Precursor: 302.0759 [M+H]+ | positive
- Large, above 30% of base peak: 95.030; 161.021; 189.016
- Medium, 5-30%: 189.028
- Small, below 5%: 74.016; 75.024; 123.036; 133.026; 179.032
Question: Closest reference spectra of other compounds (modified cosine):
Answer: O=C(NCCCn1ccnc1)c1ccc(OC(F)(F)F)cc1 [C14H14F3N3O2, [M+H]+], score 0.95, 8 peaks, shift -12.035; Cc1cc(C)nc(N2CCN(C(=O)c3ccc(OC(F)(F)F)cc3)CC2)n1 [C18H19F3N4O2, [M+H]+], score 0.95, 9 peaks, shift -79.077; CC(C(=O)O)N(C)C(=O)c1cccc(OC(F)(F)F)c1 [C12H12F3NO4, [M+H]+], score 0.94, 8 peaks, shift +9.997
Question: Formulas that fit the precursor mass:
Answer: C12H10F3N3O3 (+4.0 ppm), C10H7N9O3 (+4.8 ppm), C13H17FNO2PS (-5.1 ppm), C11H21Cl2NO2S (+5.4 ppm), C14H17ClFNOS (-5.7 ppm); 49 CHNOPSFCl formulas within 10 ppm
Question: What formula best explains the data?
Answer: C12H10F3N3O3
Question: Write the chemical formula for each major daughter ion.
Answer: 189.016 C8H4F3O2+; 161.021 C7H4F3O+
Question: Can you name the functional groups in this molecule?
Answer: amide, benzene ring, trifluoromethyl
Question: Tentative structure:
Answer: Cc1noc(CNC(=O)c2cccc(OC(F)(F)F)c2)n1
Question: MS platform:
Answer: Bruker timsTOF Pro 2
Question: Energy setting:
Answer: 40 eV
Question: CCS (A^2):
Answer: 166.3
